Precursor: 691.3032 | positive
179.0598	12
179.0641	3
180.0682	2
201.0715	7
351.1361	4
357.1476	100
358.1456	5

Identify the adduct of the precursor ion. [2M+Na]+. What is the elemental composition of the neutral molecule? C15H22N6OS. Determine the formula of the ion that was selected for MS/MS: C30H44N12NaO2S2+. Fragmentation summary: 357.1476 C15H22N6NaOS+. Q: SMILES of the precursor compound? CCC(NC(=O)NC1CCCn2nc(C)nc21)c1nc(C)cs1. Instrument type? Bruker timsTOF Pro 2. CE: 40 eV. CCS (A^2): 256.8.
